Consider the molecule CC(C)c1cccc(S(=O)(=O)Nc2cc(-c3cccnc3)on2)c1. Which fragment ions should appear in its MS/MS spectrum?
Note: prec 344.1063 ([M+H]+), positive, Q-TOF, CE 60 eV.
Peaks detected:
    peak_mz  norm. int.         Ion
===================================
     78.034        0.03      C5H4N+
     79.042        0.13      C5H5N+
     91.042        0.02
    104.050        0.09
    105.045        0.28
    117.045        0.02     C7H5N2+
    121.040        1.00
    144.056        0.04     C8H6N3+
    160.051        0.05    C8H6N3O+
    161.059        0.10
CCS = 193.7
